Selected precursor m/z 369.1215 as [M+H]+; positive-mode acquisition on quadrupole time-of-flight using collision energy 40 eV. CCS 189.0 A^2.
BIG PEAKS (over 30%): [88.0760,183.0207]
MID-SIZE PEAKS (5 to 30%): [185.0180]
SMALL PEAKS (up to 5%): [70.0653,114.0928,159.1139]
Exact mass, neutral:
368.1139
Parent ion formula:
C17H22ClN2O5+
Peak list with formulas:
183.0207 C9H8ClO2+; 88.0760 C4H10NO+; 70.0653 C4H8N+
What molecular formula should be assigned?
C17H21ClN2O5
Count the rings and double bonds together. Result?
8
Please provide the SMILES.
CC(NC(=O)Cc1cc(Cl)c2c(c1)OCCO2)C(=O)N1CCOCC1
